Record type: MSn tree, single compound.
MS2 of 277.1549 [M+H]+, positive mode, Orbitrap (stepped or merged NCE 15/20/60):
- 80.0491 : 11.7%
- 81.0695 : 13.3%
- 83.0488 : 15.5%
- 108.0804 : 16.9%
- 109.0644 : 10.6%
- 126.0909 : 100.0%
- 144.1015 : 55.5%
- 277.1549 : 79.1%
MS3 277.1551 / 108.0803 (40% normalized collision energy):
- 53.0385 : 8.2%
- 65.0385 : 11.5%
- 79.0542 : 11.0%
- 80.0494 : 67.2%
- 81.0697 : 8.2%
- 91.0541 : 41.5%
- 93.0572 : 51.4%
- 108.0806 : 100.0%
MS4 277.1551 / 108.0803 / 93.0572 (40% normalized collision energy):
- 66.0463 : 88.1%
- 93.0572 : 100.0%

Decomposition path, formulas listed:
C15H21N2O3+, minus C8H11NO3 gives C7H10N+, minus CH3 gives C6H7N+
FORMULA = C15H20N2O3
SMILES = Cc1cccc(NC(=O)N2CCCC(CC(=O)O)C2)c1
